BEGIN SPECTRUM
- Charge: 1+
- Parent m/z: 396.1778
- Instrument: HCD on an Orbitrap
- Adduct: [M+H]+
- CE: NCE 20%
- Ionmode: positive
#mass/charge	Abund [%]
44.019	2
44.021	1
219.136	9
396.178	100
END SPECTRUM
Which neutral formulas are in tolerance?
C19H21N7O3 (-0.2 ppm), C11H22F5N7O3 (+0.2 ppm), C19H29N3O2S2 (+1.0 ppm), C13H27Cl2N9O (-2.6 ppm), C17H34NO3PS2 (-3.2 ppm); 46 CHNOPSFCl formulas within 5 ppm
Based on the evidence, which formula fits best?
C19H21N7O3
Propose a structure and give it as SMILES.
Cc1nnc2cc(N3CCN(C(=O)Nc4ccc5c(c4)OCCO5)CC3)cnn12
What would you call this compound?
N-(2,3-DIHYDRO-1,4-BENZODIOXIN-6-YL)-4-{3-METHYL-[1,2,4]TRIAZOLO[4,3-B]PYRIDAZIN-7-YL}PIPERAZINE-1-CARBOXAMIDE
